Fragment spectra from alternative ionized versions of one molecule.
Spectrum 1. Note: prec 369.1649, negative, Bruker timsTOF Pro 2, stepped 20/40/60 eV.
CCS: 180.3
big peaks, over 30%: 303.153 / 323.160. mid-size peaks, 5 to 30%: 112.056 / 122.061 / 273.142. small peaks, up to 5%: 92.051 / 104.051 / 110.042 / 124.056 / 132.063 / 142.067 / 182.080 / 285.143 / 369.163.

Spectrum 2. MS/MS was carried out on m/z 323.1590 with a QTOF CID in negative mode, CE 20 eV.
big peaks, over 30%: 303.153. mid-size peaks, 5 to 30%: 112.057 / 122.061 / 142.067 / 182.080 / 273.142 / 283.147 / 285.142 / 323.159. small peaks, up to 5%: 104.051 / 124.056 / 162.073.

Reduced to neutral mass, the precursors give 324.1667 from 369.1649 as [M+HCOO]-; 324.1663 from 323.1590 as [M-H]-.
formula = C14H23F3N2O3
fragments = from the [M+HCOO]- precursor, 323.160 C14H22F3N2O3-; 273.142 C13H19F2N2O2-; 182.080 C7H11F3NO-; 122.061 C7H8NO-; 92.051 C6H6N-
smiles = CCC1OCCC1NC(=O)N1CCC(C(F)(F)F)C(CO)C1
name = rac-N-[(2R,3S)-2-ethyloxolan-3-yl]-3-(hydroxymethyl)-4-(trifluoromethyl)piperidine-1-carboxamide
